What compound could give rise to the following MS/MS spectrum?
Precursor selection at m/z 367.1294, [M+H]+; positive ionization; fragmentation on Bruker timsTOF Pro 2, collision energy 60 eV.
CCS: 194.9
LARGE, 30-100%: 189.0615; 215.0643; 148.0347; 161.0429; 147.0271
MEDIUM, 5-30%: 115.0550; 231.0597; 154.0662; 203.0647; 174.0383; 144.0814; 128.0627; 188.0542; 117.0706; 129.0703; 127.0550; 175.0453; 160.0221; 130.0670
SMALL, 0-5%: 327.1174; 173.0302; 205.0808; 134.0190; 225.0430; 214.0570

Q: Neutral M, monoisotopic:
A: 366.1214
Q: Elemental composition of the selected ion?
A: C18H21F2N2O2S+
Q: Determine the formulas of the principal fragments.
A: 215.0643 C12H11N2S+, 154.0662 C8H9FNO+, 115.0550 C6H8FO+
Q: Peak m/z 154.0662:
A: C8H9FNO+
Q: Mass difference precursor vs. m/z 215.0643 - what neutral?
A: C6H10F2O2
Q: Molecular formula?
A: C18H20F2N2O2S
Q: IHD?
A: 9
Q: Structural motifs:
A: amide; alcohol; benzene ring; thiazole
Q: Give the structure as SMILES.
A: Cc1ncsc1-c1ccc(CNC(=O)C(F)(F)C2(O)CCCC2)cc1
